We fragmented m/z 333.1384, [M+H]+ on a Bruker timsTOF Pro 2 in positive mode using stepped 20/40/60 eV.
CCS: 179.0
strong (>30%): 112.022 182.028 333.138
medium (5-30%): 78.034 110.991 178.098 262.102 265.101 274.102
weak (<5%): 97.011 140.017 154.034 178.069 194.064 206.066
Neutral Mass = 332.1307
Fragments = 274.102 C14H16N3OS+, 182.028 C8H8NO2S+, 112.022 C5H6NS+
Formula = C16H20N4O2S
Smiles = CC(=O)NCc1ccc(C(=O)N2CCCC(n3cccn3)C2)s1
